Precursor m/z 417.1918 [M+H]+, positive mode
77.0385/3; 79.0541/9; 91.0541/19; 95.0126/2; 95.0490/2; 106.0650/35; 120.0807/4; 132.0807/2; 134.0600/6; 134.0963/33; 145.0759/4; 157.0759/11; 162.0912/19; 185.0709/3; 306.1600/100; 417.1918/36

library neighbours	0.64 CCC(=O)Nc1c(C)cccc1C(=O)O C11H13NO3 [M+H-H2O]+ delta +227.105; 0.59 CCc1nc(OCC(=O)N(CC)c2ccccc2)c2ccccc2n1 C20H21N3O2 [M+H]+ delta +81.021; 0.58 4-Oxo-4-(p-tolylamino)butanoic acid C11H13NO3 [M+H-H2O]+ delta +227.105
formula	C24H24N4O3
diagnostic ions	77.0385 = phenyl
smiles	CCN(C(=O)Cn1c(C(C)NC(=O)c2ccco2)nc2ccccc21)c1ccccc1
instrument	Orbitrap ID-X, MSn scans merged into one pseudo-MS2
collision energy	NCE 20/30/40/60 merged
